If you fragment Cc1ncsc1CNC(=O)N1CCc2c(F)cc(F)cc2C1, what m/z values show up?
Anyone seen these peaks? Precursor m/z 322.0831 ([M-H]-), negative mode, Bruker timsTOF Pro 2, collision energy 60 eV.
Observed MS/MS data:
> 30 % at m/z 70.9961.
5–30 % at m/z 98.0065 [C4H4NS-], 113.0199, 93.0145 [C6H2F-], 146.0411 [C9H5FN-], 141.0505, 126.0347 [C9H4N-], 164.0302, 166.0459, 126.0025 [C5H4NOS-], 144.0277, 152.0320 [C8H4F2N-].
≤ 5 % at m/z 98.0106, 73.0105, 132.0249 [C8H3FN-], 107.0293, 119.0311, 139.0372 [C8H5F2-], 144.0223, 139.0401.
CCS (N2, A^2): 175.1
